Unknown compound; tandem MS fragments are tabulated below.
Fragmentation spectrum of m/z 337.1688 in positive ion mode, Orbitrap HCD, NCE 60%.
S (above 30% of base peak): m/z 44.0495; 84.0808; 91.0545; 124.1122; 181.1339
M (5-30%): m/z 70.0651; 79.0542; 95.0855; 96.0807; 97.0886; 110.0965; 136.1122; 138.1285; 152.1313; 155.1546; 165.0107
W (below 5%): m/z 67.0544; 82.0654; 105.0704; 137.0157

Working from [M+H]+: M = 337.1688 - 1.0073 = 336.1615 Da.
Taking C18H25ClN2O2 from the 19 candidates at 5 ppm (+3.2 ppm error, RDBE 7).
My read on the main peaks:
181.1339 C10H17N2O+, loss of C8H9ClO
165.0107 C9H6ClO+, loss of C9H20N2O
124.1122 C8H14N+, loss of C10H12ClNO2
110.0965 C7H12N+, loss of C11H14ClNO2
97.0886 C6H11N+, loss of C12H15ClNO2
91.0545 C7H7+, loss of C11H19ClN2O2; benzyl/tropylium
84.0808 C5H10N+, loss of C13H16ClNO2
70.0651 C4H8N+, loss of C14H18ClNO2; pyrrolinium (proline/pyrrolidine immonium)
44.0495 C2H6N+, loss of C16H20ClNO2
Conclusion: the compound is CN1CCCC1C1CCCN1C(=O)CC(O)c1ccc(Cl)cc1, formula C18H25ClN2O2.
